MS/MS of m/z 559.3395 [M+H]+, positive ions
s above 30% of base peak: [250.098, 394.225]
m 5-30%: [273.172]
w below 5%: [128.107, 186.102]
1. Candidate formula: C32H42N6O3
2. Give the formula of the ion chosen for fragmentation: C32H43N6O3+
3. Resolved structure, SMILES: c1cc(C)nc(Cn2c(NCCCN3CCOCC3)nc3ccc(CNc4cc(C)ccc4CCCO)cc32)c1O
4. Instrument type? Orbitrap ID-X
5. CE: NCE 30%
